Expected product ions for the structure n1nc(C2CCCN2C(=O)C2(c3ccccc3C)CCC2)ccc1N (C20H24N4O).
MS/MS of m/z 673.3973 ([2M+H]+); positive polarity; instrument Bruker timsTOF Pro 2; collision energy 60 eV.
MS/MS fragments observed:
{"mz_values": [96.0573, 117.0708, 133.0640, 145.1019, 148.0870, 165.1145, 337.2028],
 "intensity_values": [3, 17, 4, 100, 68, 41, 83],
 "assignment": ["C4H6N3+", "C9H9+", "C9H9O+", "C11H13+", "C8H10N3+", "C8H13N4+", "C20H25N4O+"]}
